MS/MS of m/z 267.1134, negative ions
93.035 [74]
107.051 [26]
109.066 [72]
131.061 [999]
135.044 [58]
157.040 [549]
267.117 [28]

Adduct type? [M-H]-
Molecular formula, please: C16H16N2O2
Deduced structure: c1(C)oc(C)c(C)c1C(=O)Nc1ccc(CC#N)cc1
MS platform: Bruker timsTOF Pro 2
Which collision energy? 40 eV
CCS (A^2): 170.1
